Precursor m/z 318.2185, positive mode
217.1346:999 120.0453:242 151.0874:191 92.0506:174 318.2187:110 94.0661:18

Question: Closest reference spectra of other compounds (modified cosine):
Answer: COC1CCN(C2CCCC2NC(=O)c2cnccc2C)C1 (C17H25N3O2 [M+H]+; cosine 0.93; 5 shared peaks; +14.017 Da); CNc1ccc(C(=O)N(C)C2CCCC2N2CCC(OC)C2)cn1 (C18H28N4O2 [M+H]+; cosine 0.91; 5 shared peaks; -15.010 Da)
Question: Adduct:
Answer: [M+H]+
Question: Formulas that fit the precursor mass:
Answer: C18H27N3O2 (+2.8 ppm), C8H25F2N9O2 (+4.1 ppm), C11H24FN9O (+7.7 ppm), C13H25F2N7 (-8.6 ppm); 13 CHNOPSFCl formulas within 10 ppm
Question: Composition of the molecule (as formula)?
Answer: C18H27N3O2
Question: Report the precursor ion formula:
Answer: C18H28N3O2+
Question: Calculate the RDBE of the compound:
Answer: 7
Question: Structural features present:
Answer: amide, methoxy, tertiary amine, pyridine, pyrrolidine
Question: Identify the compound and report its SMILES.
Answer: COC1CCN(C2CCCC2N(C)C(=O)c2cncc(C)c2)C1
Question: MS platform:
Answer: Bruker timsTOF Pro 2
Question: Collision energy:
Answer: 20/40/60 eV combined
Question: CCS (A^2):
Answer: 180.0
